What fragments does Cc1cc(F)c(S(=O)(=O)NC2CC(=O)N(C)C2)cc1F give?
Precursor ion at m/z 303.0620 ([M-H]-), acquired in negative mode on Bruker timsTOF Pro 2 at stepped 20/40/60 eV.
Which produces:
mass: 303.0619; int: 100; assignment: C12H13F2N2O3S- / mass: 206.0092; int: 53; assignment: C7H6F2NO2S- / mass: 77.9648; int: 19; assignment: NO2S- / mass: 142.0471; int: 13 / mass: 107.0295; int: 11; assignment: C7H4F- /
mass: 127.0361; int: 10; assignment: C7H5F2- / mass: 186.0023; int: 10 / mass: 111.0559; int: 6; assignment: C5H7N2O- / mass: 283.0554; int: 4; assignment: C12H12FN2O3S- / mass: 219.0941; int: 2 /
mass: 122.0412; int: 2 / mass: 143.0310; int: 2
CCS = 176.6
